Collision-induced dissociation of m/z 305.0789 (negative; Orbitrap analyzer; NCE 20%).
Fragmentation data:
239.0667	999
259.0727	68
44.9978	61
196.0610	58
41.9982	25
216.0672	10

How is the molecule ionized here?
[M+HCOO]-
Theoretical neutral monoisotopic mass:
260.0808
Which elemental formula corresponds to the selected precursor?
C11H14FN2O7-
Identify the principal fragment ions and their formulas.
259.0727 C10H12FN2O5-, 239.0667 C10H11N2O5-, 196.0610 C9H10NO4-
Suggest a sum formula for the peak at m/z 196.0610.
C9H10NO4-
Neutral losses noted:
CH2O2 (formic acid from the adduct) to 259.0727
Do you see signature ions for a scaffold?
41.9982 = cyanate
Anyone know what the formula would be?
C10H13FN2O5
Q: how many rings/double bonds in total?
5
What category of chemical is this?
Pyrimidine 2-deoxyribonucleosides
Present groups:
alcohol, pyrimidine
Putative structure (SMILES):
CC1(F)C(O)C(CO)OC1n1ccc(=O)[nH]c1=O
